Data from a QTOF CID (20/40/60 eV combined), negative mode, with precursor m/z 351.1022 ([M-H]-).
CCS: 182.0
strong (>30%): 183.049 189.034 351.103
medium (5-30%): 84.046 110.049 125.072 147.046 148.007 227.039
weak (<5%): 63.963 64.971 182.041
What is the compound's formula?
C16H20N2O5S
What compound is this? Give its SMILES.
Cc1noc(C)c1N(C)S(=O)(=O)c1cc(C(=O)O)ccc1C(C)C
